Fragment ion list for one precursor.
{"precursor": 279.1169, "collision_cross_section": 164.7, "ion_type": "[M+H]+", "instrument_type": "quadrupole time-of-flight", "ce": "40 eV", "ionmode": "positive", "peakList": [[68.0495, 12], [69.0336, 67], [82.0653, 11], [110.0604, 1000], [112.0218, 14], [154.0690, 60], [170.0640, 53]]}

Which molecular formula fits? C14H18N2O2S
Groups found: thiazole
Putative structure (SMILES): Cc1nc(Cn2c3c(sc2=O)CC(C)CC3)oc1C
